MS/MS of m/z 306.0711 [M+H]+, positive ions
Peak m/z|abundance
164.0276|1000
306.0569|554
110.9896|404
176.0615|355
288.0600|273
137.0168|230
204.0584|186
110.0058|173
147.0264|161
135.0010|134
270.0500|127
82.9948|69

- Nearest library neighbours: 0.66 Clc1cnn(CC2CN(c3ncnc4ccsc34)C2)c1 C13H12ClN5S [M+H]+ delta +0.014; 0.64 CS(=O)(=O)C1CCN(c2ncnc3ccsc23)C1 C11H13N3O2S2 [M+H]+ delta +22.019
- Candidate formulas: C8H12ClN7O4 (-0.3 ppm), C14H12FN3O2S (+1.3 ppm), C19H9F2NO (-4.6 ppm); 26 CHNOPSFCl formulas within 5 ppm
- Composition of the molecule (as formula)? C14H12FN3O2S
- Fragment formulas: 288.0600 C14H11FN3OS+, 270.0500 C14H9FN3S+, 176.0615 C9H7FN3+, 147.0264 C9H7S+, 82.9948 C4H3S+
- Annotation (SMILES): OC(CNc1ncc(F)cn1)c1ccc(-c2cccs2)o1
- MS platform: Orbitrap ID-X, MSn scans merged into one pseudo-MS2
- Collision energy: NCE 20/40/45/60 merged
